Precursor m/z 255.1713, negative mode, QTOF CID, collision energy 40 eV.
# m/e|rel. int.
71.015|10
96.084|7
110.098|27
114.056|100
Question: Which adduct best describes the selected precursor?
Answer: [M-H]-
Question: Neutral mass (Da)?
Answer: 256.1787
Question: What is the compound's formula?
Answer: C13H24N2O3
Question: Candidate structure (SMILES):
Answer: CC(C(=O)O)N(C)CC(=O)N1C(C)CCCC1C
